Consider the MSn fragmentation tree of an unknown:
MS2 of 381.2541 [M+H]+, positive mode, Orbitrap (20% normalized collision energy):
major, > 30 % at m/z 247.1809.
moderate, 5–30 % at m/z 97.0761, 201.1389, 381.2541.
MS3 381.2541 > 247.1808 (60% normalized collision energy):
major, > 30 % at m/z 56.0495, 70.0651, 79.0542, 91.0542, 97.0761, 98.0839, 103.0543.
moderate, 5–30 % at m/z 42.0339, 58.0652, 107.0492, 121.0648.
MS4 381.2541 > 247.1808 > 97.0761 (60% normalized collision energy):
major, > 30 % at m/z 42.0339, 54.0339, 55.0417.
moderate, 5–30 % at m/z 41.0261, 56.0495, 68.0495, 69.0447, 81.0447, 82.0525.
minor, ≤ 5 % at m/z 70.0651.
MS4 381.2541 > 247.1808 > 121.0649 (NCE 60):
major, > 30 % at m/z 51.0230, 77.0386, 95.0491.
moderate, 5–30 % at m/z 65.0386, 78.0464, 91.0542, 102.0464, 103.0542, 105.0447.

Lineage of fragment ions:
C24H33N2O2+ -(C9H10O)-> C15H23N2O+ -(C10H14O)-> C5H9N2+
C24H33N2O2+ -(C9H10O)-> C15H23N2O+ -(C7H14N2)-> C8H9O+
From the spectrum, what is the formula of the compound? C24H32N2O2. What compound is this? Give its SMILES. CCOC(CN1CCN(CC(C)C(=O)c2ccccc2)CC1)c1ccccc1. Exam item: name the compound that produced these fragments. Eprazinone.
